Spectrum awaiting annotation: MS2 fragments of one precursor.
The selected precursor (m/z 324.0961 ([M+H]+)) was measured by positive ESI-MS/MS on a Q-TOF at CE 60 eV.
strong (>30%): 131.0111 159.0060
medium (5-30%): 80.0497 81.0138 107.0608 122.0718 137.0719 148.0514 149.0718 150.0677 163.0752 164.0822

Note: [M+H]+ assumed; M = 324.0961 - 1.0073 = 323.0888 Da.
Candidate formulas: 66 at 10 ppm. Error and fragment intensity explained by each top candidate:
C8H12F3N9S -0.1 ppm, 100%
C10H10FN9O3 -0.7 ppm, 100%
C12H13F4N3O3 -1.5 ppm, 100%
C15H12F3N3O2 +2.0 ppm, 100%
C9H14FN5O7 +3.4 ppm, 100%
Fragment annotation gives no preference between C15H12F3N3O2 and C8H12F3N9S; C15H12F3N3O2 is the formula (+2.0 ppm, RDBE 10).
Fragment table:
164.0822 C8H10N3O+, loss of C7H3F3O
159.0060 C7H2F3O+, loss of C8H11N3O
131.0111 C6H2F3+, loss of C9H11N3O2
122.0718 C6H8N3+, loss of C9H5F3O2
107.0608 C6H7N2+, loss of C9H6F3NO2
Observed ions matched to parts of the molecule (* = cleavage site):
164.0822 *N1CCc2nn(C)c(=O)cc2C1
159.0060 *C(=O)c1c(F)ccc(F)c1F
131.0111 *c1c(F)ccc(F)c1F
Everything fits Cn1nc2c(cc1=O)CN(C(=O)c1c(F)ccc(F)c1F)CC2, a C15H12F3N3O2 molecule.
